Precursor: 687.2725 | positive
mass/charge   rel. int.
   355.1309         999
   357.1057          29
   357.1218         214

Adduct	[2M+Na]+
Neutral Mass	332.1406
Formula	C14H24N2O5S
Instrument	Bruker timsTOF Pro 2
Collision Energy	20 eV
Ccs	244.8
